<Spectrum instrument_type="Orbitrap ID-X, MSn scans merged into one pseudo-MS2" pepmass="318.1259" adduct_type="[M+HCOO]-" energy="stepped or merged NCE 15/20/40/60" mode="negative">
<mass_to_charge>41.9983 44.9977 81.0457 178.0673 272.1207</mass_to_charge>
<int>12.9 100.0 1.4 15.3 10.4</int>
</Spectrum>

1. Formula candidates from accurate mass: C15H16FN3O (-0.2 ppm), C7H18ClF2N7 (-1.2 ppm), C7H20FN5O3S (+2.2 ppm), C18H15N3 (+4.0 ppm); 7 CHNOPSFCl formulas within 5 ppm
2. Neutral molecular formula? C15H16FN3O
3. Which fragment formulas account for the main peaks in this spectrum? 272.1207 C15H15FN3O-; 178.0673 C10H9FNO-; 41.9983 CNO-
4. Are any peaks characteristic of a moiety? 41.9983 = cyanate
5. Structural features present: amide; benzene ring; pyrazole; aryl fluoride
6. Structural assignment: Cc1[nH]ncc1CNC(=O)C1CC1c1ccc(F)cc1
